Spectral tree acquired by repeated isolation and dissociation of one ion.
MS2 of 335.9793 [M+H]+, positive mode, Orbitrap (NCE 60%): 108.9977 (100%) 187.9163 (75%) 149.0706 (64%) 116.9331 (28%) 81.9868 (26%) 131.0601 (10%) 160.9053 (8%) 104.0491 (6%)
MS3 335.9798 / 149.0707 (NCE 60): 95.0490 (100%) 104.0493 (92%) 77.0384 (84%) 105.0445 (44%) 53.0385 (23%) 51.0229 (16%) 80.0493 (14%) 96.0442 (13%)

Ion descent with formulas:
C13H11BrN3OS+, minus C5H2BrNS gives C8H9N2O+
Q: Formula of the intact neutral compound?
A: C13H10BrN3OS
Q: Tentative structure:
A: Brc1ccc(C=Nn2c(C)cc(C)c(C#N)c2=O)s1
